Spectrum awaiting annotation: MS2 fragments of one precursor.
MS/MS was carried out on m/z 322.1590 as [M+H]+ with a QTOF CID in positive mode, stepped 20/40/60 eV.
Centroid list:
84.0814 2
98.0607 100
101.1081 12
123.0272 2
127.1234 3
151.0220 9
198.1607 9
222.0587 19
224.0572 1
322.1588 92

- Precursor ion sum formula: C16H24N3O2S+
- Anyone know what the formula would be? C16H23N3O2S
- RDBE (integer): 7
- Molecular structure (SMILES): CN1CCN(CCNC(=O)C2CSc3ccccc3O2)CC1
